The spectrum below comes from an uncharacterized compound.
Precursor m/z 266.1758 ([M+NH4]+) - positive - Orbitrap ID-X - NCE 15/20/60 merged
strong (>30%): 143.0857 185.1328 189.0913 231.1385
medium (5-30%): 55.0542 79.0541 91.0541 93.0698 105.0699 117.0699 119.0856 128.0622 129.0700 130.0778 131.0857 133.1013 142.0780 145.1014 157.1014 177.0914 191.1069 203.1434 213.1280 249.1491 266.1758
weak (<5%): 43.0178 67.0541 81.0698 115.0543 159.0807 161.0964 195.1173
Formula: C15H20O3
Smiles: C=C1C(=O)OC23C1CCC(C)C2CCC1(C)OC13
Name: Arteannuin B
Main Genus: Artemisia
